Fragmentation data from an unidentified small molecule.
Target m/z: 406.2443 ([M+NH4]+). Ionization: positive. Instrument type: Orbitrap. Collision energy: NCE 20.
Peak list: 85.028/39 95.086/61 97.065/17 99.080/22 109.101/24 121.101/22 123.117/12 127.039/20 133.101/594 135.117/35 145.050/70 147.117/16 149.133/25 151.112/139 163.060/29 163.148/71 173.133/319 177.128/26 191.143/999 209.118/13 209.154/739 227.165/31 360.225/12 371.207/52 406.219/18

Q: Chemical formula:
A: C19H32O8
Q: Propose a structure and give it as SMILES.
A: CC(=O)CCC1=C(C)C(OC2OC(CO)C(O)C(O)C2O)C(O)CC1(C)C
